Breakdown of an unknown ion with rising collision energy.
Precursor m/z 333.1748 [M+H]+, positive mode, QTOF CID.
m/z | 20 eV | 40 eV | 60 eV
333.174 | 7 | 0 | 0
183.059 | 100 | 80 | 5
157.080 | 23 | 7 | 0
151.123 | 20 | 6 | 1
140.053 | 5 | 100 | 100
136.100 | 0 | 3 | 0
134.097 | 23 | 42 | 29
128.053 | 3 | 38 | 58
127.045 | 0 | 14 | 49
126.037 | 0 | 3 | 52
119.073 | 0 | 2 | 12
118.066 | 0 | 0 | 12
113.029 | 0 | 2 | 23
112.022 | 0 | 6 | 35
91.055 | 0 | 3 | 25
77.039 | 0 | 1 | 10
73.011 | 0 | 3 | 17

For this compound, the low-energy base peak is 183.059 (C8H11N2OS+) and the high-energy base peak is 140.053 (C7H10NS+).
- Formula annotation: C17H24N4OS
- Propose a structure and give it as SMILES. Cc1csc(C(C)CNC(=O)NCc2cccc(N(C)C)c2)n1
